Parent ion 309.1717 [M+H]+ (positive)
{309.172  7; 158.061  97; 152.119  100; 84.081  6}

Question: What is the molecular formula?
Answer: C18H20N4O
Question: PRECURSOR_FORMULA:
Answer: C18H21N4O+
Question: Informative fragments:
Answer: 84.081 = tetrahydropyridinium (piperidine type)
Question: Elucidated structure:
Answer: Cc1[nH]c2ccccc2c1C(=O)N1CCCC(n2cccn2)C1
Question: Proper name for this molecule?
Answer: 2-methyl-3-[3-(1H-pyrazol-1-yl)piperidine-1-carbonyl]-1H-indole
Question: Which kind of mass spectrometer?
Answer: Bruker timsTOF Pro 2
Question: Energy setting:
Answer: 20 eV
Question: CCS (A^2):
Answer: 168.4
